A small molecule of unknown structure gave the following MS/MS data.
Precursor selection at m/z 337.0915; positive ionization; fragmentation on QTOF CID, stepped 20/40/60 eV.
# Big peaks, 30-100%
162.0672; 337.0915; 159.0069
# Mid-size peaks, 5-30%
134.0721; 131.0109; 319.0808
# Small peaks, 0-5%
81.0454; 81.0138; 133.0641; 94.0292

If [M+H]+ is correct, the neutral compound is 337.0915 - 1.0073 = 336.0842 Da.
The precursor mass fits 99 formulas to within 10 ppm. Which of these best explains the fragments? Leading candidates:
C10H9FN10O3 -0.3 ppm, 100%
C12H12F4N4O3 -1.0 ppm, 100%
C10H17FN6O2S2 +1.1 ppm, 100%
C15H11F3N4O2 +2.4 ppm, 100%
Both C15H11F3N4O2 and C10H9FN10O3 annotate the same product ions, yet the formula is C15H11F3N4O2 (+2.4 ppm, RDBE 11).
Fragment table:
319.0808 C15H10F3N4O+, loss of water (H2O)
159.0069 C7H2F3O+, loss of C8H10N4O
131.0109 C6H2F3+, loss of C9H10N4O2
Hence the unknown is O=C(NCCc1nnc(-c2ccco2)[nH]1)c1c(F)ccc(F)c1F, corresponding to C15H11F3N4O2.
